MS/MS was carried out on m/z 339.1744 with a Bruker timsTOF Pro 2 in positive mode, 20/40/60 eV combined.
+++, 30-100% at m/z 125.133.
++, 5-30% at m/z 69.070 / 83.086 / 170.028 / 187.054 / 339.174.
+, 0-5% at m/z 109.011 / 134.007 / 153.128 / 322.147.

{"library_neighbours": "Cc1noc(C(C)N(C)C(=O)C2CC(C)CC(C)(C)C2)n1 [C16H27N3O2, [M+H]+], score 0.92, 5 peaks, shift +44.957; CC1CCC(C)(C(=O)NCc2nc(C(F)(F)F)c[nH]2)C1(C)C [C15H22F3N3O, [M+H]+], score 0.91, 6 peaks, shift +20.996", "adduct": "[M+H]+", "formula": "C17H26N2O3S", "fragments": "170.028 C7H8NO2S+, 125.133 C9H17+, 83.086 C6H11+, 69.070 C5H9+", "groups": "amide, sulfonamide, benzene ring", "smiles": "CC1CCC(C)(C(=O)NCc2ccccc2S(N)(=O)=O)C1(C)C"}
